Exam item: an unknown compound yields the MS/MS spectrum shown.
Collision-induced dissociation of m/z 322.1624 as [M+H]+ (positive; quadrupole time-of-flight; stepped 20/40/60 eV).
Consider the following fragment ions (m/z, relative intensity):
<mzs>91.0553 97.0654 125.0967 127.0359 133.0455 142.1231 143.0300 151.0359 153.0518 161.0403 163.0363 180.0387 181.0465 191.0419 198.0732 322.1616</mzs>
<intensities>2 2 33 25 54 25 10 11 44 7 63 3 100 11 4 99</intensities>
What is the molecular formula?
C18H21F2NO2
What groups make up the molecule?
amide; benzene ring; aryl fluoride
What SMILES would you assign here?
CC1(C)C(NC(=O)C2CC2c2cccc(F)c2F)C2CCOC21
